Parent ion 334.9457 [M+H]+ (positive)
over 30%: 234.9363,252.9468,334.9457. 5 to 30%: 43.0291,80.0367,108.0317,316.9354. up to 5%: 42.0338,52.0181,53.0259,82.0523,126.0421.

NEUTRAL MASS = 333.9385
FORMULA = C8H7IN4OS
PRECURSOR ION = C8H8IN4OS+
RDBE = 7
GROUPS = amide, pyrazole, thiazole
SMILES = c1c(I)c(C(=O)Nc2nccs2)nn1C
NAME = 4-iodo-1-methyl-N-(1,3-thiazol-2-yl)-1H-pyrazole-3-carboxamide
INSTRUMENT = Orbitrap ID-X, MSn scans merged into one pseudo-MS2
COLLISION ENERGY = merged NCE 20/30/40/60
